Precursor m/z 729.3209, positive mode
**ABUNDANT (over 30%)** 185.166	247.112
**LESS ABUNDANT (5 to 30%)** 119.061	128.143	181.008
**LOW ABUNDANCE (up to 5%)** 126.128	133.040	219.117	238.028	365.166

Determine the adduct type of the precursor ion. [2M+H]+. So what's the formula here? C17H24N4O3S. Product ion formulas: 185.166 C10H21N2O+, 128.143 C8H18N+, 119.061 C7H7N2+. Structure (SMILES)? CCCC1CCCN(C(=O)CNS(=O)(=O)c2c[nH]c3ncccc23)C1. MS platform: Bruker timsTOF Pro 2. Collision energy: 60 eV. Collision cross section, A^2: 266.9.
